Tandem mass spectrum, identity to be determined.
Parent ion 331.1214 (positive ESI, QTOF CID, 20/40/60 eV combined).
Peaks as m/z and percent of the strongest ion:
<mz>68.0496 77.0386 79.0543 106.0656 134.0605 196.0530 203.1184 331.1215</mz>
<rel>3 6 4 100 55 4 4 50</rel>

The [M+H]+ assignment implies a neutral mass of 331.1214 - 1.0073 = 330.1141 Da.
65 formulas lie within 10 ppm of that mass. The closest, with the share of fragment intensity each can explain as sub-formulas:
C11H19ClN8S -0.2 ppm, 100%
C18H19ClN2O2 +1.9 ppm, 100%
C13H20Cl2N6 +4.5 ppm, 100%
C9H18N10S2 -4.9 ppm, 100%
C12H14N10S +5.3 ppm, 100%
Fragment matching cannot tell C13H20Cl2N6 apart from C18H19ClN2O2; the correct formula is C18H19ClN2O2 (+1.9 ppm, RDBE 10).
Key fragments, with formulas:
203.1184 C12H15N2O+, loss of C6H5ClO
196.0530 C10H11ClNO+, loss of C8H9NO
134.0605 C8H8NO+, loss of C10H12ClNO
106.0656 C7H8N+, loss of C11H12ClNO2
79.0543 C6H7+, loss of C12H13ClN2O2
77.0386 C6H5+, loss of C12H15ClN2O2; phenyl
Substructures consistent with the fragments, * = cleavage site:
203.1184 *C1CCN(Cc2ccc(C(N)=O)cc2)C1
196.0530 *N1CCC(Oc2ccccc2Cl)C1
134.0605 *Cc1ccc(C(N)=O)cc1
The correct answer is 4-{[3-(2-chlorophenoxy)pyrrolidin-1-yl]methyl}benzamide, C18H19ClN2O2, SMILES NC(=O)c1ccc(CN2CCC(Oc3ccccc3Cl)C2)cc1.
